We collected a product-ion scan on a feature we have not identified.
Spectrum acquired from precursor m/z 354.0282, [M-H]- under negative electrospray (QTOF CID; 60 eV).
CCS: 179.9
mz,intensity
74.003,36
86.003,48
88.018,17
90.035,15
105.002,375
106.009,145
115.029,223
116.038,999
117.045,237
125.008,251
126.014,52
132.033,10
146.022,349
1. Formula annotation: C13H8F3N5O2S
2. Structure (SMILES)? c1(F)ccc(NS(=O)(=O)c2cccc(-n3cnnn3)c2)c(F)c1F
